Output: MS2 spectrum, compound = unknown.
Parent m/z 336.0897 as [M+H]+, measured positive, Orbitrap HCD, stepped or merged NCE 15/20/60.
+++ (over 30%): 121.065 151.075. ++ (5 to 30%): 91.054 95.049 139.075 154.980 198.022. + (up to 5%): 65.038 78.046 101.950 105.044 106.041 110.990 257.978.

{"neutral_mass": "335.0827", "fragments": "154.980 C6H3O3S+, 151.075 C9H11O2+, 139.075 C8H11O2+, 121.065 C8H9O+, 91.054 C7H7+", "diagnostic_ions": "121.065 = methoxybenzyl, 91.054 = benzyl/tropylium", "formula": "C16H17NO5S", "rdbe": "9", "groups": "carboxylic acid, amide, methoxy, benzene ring, thiophene", "smiles": "c1cc(OC)cc(OC)c1CN(C)C(=O)c1ccc(C(=O)O)s1"}
